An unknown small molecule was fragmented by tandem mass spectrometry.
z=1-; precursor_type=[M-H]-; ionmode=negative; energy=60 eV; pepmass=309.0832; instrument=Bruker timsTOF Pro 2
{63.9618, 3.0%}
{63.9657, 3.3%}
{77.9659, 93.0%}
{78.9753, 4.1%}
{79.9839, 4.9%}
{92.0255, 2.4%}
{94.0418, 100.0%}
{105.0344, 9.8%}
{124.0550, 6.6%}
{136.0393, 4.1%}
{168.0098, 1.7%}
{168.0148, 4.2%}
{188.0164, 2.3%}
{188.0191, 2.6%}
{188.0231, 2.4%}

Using [M-H]-, the arithmetic 309.0832 + 1.0073 gives 310.0905 Da for M.
Of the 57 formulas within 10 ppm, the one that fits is C13H15FN4O2S (+1.6 ppm, RDBE 8).
Top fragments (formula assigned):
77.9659 NO2S-, loss of C13H14FN3
63.9618 O2S-, loss of C13H14FN4
Putative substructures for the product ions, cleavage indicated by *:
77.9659 *NS(*)(=O)=O
Our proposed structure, Cc1ccc(F)c(S(=O)(=O)NCCNc2ncccn2)c1, matches the formula C13H15FN4O2S.
